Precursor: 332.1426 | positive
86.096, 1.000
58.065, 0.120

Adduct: [M+H]+
Neutral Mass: 331.1354
Candidate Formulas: C17H21N3O2S (-0.4 ppm), C15H15F2N7 (-1.1 ppm), C14H25ClF3NS (+1.5 ppm), C9H25N5O4S2 (+1.6 ppm), C12H22ClN7S (+2.2 ppm); 26 CHNOPSFCl formulas within 5 ppm
Formula: C17H21N3O2S
Groups: amide, tertiary amine, furan, thiophene
Smiles: CCN(CC)CC(=O)N1N=C(c2cccs2)CC1c1ccco1
Instrument: Orbitrap ID-X
Collision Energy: NCE 60
